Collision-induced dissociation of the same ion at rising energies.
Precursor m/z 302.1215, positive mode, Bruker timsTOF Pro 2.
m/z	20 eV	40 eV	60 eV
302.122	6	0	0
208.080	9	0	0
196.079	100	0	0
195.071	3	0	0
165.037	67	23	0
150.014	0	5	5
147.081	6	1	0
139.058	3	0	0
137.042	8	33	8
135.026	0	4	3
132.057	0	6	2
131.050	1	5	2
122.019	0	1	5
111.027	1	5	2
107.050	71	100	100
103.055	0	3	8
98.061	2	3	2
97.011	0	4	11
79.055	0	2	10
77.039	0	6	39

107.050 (C7H7O+) becomes the base peak at high energy, while 196.079 (C10H14NOS+) holds that role at low energy.
PRECURSOR_TYPE: [M+H]+. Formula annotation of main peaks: 196.079 C10H14NOS+, 165.037 C9H9OS+, 137.042 C8H9S+, 107.050 C7H7O+, 97.011 C5H5S+, 77.039 C6H5+. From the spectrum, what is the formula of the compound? C17H19NO2S. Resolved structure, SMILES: Cc1ccsc1C1CC1C(=O)N(C)Cc1ccc(O)cc1.
